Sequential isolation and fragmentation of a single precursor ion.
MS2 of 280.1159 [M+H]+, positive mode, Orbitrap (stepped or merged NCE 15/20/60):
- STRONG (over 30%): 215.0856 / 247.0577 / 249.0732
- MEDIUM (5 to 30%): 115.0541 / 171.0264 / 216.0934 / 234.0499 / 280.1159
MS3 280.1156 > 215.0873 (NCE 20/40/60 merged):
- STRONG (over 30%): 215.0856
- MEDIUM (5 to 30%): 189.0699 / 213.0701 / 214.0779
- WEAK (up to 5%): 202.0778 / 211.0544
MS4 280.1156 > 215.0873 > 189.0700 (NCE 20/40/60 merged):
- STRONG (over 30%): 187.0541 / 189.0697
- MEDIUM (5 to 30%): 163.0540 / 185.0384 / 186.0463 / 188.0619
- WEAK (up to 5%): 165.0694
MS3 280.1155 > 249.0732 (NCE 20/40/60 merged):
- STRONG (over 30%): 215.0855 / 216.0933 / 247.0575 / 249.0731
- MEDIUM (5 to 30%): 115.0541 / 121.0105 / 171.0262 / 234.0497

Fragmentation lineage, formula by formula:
C18H18NS+ -(CH5N)-> C17H13S+
{"formula": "C18H17NS", "smiles": "CNCc1ccccc1Sc1cccc2ccccc12", "name": "IFN alpha-IFNAR-IN-1"}
